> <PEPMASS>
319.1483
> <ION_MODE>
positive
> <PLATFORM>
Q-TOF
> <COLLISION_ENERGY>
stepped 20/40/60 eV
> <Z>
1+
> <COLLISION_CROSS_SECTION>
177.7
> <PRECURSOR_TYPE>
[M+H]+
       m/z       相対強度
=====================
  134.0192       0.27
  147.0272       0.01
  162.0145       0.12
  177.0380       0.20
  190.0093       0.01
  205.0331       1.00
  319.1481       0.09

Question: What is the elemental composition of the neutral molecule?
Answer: C17H22N2O2S
Question: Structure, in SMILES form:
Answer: s1c(C(=O)N2CCC(CN)CC2)c(C)c2cc(OC)ccc12
